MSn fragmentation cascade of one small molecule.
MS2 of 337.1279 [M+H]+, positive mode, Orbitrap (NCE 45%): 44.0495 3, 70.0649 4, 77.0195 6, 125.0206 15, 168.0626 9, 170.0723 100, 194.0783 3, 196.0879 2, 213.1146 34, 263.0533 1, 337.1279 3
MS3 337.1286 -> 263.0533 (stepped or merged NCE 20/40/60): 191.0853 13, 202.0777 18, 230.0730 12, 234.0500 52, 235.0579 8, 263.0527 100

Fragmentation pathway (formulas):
C13H17F4N4O2+ -(CH11FO2)-> C12H6F3N4+
- Which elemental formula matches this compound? C13H16F4N4O2
- Output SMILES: Cc1nc(N2CCN(C(=O)CCC(F)(F)F)CC2)[nH]c(=O)c1F
